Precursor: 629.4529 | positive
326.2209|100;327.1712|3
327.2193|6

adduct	[2M+Na]+
formula	C18H29N3O
instrument	Bruker timsTOF Pro 2
collision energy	20 eV
ccs	262.8
